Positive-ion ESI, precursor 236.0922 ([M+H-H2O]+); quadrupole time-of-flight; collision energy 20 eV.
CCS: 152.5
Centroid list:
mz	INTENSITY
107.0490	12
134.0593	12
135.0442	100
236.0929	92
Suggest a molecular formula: C12H15NO5
Contained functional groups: carboxylic acid, amide, alcohol, methoxy, benzene ring
Identify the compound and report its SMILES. COc1cccc(C(=O)NCC(C)(O)C(=O)O)c1
Library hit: 2-hydroxy-3-[(3-methoxyphenyl)formamido]-2-methylpropanoic acid
